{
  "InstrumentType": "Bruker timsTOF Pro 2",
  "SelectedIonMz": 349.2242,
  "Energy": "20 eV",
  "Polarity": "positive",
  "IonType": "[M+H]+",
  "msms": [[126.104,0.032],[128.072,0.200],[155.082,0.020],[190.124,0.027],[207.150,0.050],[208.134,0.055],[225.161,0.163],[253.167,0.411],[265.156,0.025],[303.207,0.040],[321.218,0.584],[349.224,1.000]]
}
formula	C18H28N4O3
smiles	CC(C)(C)c1cn(C2CC(C(=O)O)CC2NC(=O)C2CCCC2)nn1
